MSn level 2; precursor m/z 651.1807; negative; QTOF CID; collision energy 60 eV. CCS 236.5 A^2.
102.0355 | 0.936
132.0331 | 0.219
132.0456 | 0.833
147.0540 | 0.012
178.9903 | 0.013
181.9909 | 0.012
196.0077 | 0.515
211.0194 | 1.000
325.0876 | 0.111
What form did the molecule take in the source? [2M-H]-. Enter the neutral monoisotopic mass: 326.0936. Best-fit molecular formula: C14H18N2O5S. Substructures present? carboxylic acid; methoxy; nitrile; sulfonamide; benzene ring. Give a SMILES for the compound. CCC(C)C(NS(=O)(=O)c1ccc(C#N)cc1OC)C(=O)O.
